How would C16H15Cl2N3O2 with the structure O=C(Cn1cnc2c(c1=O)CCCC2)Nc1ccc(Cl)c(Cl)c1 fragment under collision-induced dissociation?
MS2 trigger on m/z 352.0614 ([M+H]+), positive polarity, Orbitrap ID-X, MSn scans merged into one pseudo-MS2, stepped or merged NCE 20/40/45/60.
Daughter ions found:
352.0609 26 C16H16Cl2N3O2+
173.9873 4 C7H6Cl2N+
167.0134 2
163.0866 5 C9H11N2O+
151.0866 100 C8H11N2O+
135.0916 5 C8H11N2+
124.0756 6
123.0916 4 C7H11N2+
123.0552 5 C6H7N2O+
96.0807 9
95.0603 20 C5H7N2+
81.0573 5
79.0542 8
69.0698 3
68.0494 3
55.0542 3 C4H7+
